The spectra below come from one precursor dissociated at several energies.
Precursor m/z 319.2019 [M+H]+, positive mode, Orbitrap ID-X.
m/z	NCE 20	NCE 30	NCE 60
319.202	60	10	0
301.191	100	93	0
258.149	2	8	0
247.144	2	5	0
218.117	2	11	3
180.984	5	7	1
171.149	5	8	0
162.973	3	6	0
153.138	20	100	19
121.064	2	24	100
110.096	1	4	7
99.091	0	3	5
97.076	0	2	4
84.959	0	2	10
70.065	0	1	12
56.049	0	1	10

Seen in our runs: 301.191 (C18H25N2O2+) tops the low-energy scan, 121.064 (C8H9O+) tops the high-energy scan.
Fragments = 301.191 C18H25N2O2+; 218.117 C13H16NO2+; 153.138 C9H17N2+; 121.064 C8H9O+; 70.065 C4H8N+
Formula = C18H26N2O3
Smiles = COc1ccc(CC(=O)N2CCN(CC(O)C3CC3)CC2)cc1
